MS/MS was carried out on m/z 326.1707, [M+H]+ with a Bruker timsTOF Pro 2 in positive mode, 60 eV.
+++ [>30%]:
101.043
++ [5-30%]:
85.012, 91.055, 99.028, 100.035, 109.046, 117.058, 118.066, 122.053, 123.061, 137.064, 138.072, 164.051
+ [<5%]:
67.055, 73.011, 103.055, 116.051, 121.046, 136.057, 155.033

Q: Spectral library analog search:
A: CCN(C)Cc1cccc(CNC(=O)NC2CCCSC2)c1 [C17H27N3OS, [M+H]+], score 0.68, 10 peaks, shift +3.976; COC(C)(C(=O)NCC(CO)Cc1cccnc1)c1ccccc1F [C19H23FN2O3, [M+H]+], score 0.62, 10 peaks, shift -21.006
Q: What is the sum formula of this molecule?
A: C16H24FN3OS
Q: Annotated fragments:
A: 164.051 C9H7FNO+, 138.072 C8H9FN+, 123.061 C8H8F+, 122.053 C8H7F+, 101.043 C5H9S+
Q: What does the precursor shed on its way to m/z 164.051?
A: C7H18N2S
Q: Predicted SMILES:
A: CN(C)Cc1cc(CNC(=O)NC2CCCSC2)ccc1F
